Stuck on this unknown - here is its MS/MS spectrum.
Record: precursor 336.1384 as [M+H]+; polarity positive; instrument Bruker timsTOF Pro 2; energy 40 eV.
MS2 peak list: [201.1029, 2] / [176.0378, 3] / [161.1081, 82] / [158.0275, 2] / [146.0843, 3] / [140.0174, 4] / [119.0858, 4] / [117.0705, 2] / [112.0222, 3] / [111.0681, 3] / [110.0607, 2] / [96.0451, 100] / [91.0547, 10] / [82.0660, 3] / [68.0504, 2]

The [M+H]+ assignment implies a neutral mass of 336.1384 - 1.0073 = 335.1311 Da.
How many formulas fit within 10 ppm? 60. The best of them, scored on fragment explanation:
C13H22FN3O4S -1.1 ppm, 97%
C16H21N3O3S +2.3 ppm, 97%
C11H22ClN7OS +4.8 ppm, 97%
C10H22N7O2PS +5.3 ppm, 96%
Equal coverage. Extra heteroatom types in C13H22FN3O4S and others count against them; C16H21N3O3S stands (+2.3 ppm, RDBE 8).
Peak-by-peak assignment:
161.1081 C10H13N2+, loss of C6H9NO3S
119.0858 C9H11+, loss of C7H11N3O3S
112.0222 C5H6NS+, loss of C11H16N2O3
91.0547 C7H7+, loss of C9H15N3O3S; benzyl/tropylium
82.0660 C5H8N+, loss of C11H14N2O3S
Note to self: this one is C(c1nc(-c2ccc(C(C)C)cc2)no1)C1CNCCS1(=O)=O, C16H21N3O3S.
